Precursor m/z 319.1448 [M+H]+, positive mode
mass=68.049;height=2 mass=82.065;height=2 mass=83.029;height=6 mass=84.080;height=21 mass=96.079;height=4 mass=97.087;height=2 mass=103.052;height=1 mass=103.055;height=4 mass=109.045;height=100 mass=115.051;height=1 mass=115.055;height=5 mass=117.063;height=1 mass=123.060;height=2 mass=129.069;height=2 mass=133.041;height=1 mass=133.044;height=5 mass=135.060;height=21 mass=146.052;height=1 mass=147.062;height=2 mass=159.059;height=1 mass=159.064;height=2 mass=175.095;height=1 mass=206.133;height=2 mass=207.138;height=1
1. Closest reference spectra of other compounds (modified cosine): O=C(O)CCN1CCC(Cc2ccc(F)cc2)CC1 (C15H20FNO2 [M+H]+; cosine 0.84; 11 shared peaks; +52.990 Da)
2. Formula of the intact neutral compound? C17H19FN2O3
3. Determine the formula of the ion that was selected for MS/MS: C17H20FN2O3+
4. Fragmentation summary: 135.060 C9H8F+, 109.045 C7H6F+, 84.080 C5H10N+
5. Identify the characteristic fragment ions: 109.045 = fluorobenzyl, 84.080 = tetrahydropyridinium (piperidine type)
6. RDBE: 9
7. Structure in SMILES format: O=C(O)c1coc(CN2CCCCC2Cc2ccccc2F)n1
8. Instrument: Bruker timsTOF Pro 2
9. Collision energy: 60 eV
10. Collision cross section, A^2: 168.7
